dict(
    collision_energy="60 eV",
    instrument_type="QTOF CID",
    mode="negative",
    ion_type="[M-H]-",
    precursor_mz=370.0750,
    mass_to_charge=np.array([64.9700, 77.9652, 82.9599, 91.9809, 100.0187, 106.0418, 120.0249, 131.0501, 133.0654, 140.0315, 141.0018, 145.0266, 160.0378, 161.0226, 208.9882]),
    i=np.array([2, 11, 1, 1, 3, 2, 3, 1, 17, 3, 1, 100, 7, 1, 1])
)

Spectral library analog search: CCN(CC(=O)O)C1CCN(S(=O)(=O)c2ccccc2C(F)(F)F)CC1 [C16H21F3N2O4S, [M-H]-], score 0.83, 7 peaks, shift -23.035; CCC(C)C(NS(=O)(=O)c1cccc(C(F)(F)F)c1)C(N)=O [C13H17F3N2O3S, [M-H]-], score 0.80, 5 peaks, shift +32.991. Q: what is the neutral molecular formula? C17H16F3NO3S. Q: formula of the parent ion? C17H15F3NO3S-. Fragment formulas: 145.0266 C7H4F3-, 133.0654 C9H9O-, 77.9652 NO2S-. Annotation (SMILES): O=S(=O)(NCC1CCOc2ccccc21)c1ccccc1C(F)(F)F.
